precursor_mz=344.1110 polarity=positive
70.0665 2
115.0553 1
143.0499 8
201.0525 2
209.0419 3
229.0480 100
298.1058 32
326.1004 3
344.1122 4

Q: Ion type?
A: [M+H]+
Q: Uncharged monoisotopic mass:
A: 343.1031
Q: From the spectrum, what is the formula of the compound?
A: C16H16F3NO4
Q: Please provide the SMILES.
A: O=C(NC1(C(=O)O)CCC1)C1CC1c1ccccc1OC(F)(F)F
Q: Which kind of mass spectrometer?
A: Bruker timsTOF Pro 2
Q: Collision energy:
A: 20 eV
Q: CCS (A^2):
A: 169.2
